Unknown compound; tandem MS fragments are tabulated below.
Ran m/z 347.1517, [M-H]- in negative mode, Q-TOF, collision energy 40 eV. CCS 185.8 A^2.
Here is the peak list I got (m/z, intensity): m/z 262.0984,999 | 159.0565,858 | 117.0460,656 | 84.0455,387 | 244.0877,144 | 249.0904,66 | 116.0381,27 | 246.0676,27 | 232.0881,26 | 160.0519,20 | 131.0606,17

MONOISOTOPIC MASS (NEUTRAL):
348.1586
Formula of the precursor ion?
C20H19N4O2-
Major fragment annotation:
262.0984 C16H12N3O-; 159.0565 C9H7N2O-; 117.0460 C7H5N2-
Peak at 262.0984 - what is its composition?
C16H12N3O-
Fragment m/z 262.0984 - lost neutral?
C4H7NO
Based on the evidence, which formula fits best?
C20H20N4O2
Rings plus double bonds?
13
Substructure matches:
amide; lactam; benzene ring; pyrazole
Structure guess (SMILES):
O=C(NC(CN1CCCC1=O)c1ccccc1)c1cccc2cn[nH]c12
